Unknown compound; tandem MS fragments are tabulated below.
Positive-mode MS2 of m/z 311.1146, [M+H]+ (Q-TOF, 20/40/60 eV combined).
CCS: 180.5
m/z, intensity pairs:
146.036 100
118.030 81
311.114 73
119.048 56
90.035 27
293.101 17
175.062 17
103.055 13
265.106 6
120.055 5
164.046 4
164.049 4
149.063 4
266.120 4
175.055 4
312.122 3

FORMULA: C16H14N4O3
SMILES: O=C(NCC(C(=O)O)c1ccccc1)c1ccc2[nH]nnc2c1
